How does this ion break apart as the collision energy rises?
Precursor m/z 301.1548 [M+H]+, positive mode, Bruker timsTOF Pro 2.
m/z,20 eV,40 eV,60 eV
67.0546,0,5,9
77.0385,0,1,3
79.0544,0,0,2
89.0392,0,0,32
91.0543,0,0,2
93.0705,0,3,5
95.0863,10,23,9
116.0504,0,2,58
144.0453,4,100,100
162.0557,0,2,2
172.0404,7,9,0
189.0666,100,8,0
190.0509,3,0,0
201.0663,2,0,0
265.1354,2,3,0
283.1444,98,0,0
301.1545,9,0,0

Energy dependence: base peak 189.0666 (C10H9N2O2+) at low CE -> 144.0453 (C9H6NO+) at high CE.
Question: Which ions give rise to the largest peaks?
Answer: 283.1444 C17H19N2O2+; 189.0666 C10H9N2O2+; 144.0453 C9H6NO+; 116.0504 C8H6N+; 95.0863 C7H11+
Question: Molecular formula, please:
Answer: C17H20N2O3
Question: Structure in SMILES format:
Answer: O=C(NCC1(O)CCCCC1)c1cc(=O)c2ccccc2[nH]1
